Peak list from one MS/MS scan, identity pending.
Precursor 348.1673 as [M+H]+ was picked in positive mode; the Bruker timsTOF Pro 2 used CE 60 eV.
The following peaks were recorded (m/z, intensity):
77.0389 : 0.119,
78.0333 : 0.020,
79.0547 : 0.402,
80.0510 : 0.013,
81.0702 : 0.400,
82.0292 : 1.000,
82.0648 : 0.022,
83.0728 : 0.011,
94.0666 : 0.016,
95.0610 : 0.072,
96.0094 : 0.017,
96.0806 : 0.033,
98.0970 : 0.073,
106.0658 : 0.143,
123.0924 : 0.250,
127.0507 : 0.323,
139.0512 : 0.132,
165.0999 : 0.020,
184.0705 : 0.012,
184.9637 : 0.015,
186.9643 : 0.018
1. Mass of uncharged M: 347.1594
2. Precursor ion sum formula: C16H22N5O4+
3. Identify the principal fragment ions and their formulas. 139.0512 C6H7N2O2+; 127.0507 C5H7N2O2+; 123.0924 C7H11N2+; 106.0658 C7H8N+; 98.0970 C6H12N+; 81.0702 C6H9+; 79.0547 C6H7+; 77.0389 C6H5+
4. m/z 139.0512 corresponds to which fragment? C6H7N2O2+
5. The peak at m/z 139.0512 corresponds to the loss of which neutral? C10H15N3O2
6. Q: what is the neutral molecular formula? C16H21N5O4
7. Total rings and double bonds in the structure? 9
8. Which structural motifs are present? amide; pyrimidine
9. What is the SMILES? Cc1nc(C2(NC(=O)Cn3ccc(=O)n(C)c3=O)CCCCC2)no1
